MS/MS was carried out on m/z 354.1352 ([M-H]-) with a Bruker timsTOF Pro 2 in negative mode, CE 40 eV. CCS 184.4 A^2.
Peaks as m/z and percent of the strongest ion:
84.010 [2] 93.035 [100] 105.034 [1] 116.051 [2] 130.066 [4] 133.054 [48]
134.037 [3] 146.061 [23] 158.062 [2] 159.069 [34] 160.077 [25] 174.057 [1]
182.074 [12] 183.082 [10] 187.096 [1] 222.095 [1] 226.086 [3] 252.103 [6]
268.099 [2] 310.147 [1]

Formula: C20H21NO5
Smiles: O=C(O)CC1COCCN1C(=O)c1ccc(COc2ccccc2)cc1
Name: 2-{4-[4-(phenoxymethyl)benzoyl]morpholin-3-yl}acetic acid
